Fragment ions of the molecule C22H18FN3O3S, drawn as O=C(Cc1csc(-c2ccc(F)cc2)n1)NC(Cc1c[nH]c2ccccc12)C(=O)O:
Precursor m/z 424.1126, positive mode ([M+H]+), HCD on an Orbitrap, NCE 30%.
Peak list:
|Ion m/z|abundance|assignment|
|:-:|:-:|:-:|
|130.0651|12|C9H8N+|
|132.0807|3|C9H10N+|
|146.0599|7||
|159.0915|100|C10H11N2+|
|169.0760|11|C11H9N2+|
|170.0599|5|C11H8NO+|
|188.0704|68|C11H10NO2+|
|192.0276|60|C10H7FNS+|
|194.0433|6|C10H9FNS+|
|205.0969|7|C11H13N2O2+|
|220.0225|37|C11H7FNOS+|
|237.0490|11|C11H10FN2OS+|
|238.0330|16||
|247.0332|9|C12H8FN2OS+|
|277.0439|3|C13H10FN2O2S+|
|295.0544|3|C13H12FN2O3S+|
|360.0959|53|C21H15FN3S+|
|378.1065|20|C21H17FN3OS+|
|406.1018|3|C22H17FN3O2S+|
|424.1121|4|C22H19FN3O3S+|
